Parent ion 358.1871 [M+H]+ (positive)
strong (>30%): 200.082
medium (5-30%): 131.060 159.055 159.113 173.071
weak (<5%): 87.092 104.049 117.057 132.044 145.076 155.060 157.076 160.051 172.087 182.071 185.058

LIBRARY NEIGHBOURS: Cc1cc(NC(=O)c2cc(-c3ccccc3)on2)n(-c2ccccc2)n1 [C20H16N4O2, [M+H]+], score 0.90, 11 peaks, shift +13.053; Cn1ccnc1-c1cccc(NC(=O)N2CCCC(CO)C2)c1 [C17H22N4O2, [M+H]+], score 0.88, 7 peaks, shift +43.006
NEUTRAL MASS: 357.1801
FORMULA: C18H23N5O3
FRAGMENTS: 200.082 C11H10N3O+; 159.113 C7H15N2O2+; 131.060 C8H7N2+
SMILES: OC(C)C(=O)N1CCN(C(=O)Nc2ccccc2-n2ccc(C)n2)CC1
INSTRUMENT: Orbitrap ID-X
COLLISION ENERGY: merged NCE 15/20/60
